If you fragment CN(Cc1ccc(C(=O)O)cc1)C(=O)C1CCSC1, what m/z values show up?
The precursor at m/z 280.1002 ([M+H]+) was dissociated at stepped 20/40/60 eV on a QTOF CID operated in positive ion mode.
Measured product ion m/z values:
big peaks (above 30% of base peak): m/z 87.0267 [C4H7S+],107.0498 [C7H7O+],135.0449 [C8H7O2+]
mid-size peaks (5-30%): m/z 77.0389 [C6H5+],79.0546 [C6H7+],144.0485 [C6H10NOS+],148.0764 [C9H10NO+],166.0872 [C9H12NO2+],280.1011 [C14H18NO3S+]
small peaks (below 5%): m/z 85.0110 [C4H5S+],89.0222,105.0337 [C7H5O+],115.0218 [C5H7OS+]
CCS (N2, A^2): 165.7
